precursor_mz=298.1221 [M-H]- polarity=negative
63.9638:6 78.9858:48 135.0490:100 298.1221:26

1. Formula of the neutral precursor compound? C13H21N3O3S
2. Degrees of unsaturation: 5
3. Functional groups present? amide; sulfone; imidazole
4. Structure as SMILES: C(=O)(CS(=O)(=O)CC(C)C)NC1CCc2nccn2C1
5. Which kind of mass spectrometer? Bruker timsTOF Pro 2
6. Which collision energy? 20 eV
7. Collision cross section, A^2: 171.2
